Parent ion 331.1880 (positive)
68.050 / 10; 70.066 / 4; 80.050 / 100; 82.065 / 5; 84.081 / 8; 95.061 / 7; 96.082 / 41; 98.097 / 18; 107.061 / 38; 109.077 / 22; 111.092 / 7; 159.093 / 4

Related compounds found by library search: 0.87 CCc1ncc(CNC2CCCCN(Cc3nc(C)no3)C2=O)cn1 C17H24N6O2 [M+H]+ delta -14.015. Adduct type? [M+H]+. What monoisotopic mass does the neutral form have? 330.1804. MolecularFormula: C16H22N6O2. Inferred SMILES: C1CCC(NCc2cnc(C)nc2)C(=O)N(Cc2nc(C)no2)C1. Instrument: Bruker timsTOF Pro 2. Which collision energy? 60 eV. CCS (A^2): 171.1.
